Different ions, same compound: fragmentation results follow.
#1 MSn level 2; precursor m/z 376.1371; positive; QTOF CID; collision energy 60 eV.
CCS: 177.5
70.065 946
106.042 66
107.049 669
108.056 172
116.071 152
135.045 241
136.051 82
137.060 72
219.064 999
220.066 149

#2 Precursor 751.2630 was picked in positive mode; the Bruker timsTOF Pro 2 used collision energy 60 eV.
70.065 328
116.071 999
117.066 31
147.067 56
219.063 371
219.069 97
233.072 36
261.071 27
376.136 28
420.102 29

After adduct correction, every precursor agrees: 375.1298 from 376.1371 as [M+H]+; 375.1279 from 751.2630 as [2M+H]+.
Q: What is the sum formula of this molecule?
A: C17H20F3NO5
Q: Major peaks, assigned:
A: from the [2M+H]+ precursor, 219.063 C10H10F3O2+; 116.071 C5H10NO2+; 70.065 C4H8N+
Q: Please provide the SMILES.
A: COc1cc(CCC(=O)N2CCCC2C(=O)O)ccc1OCC(F)(F)F
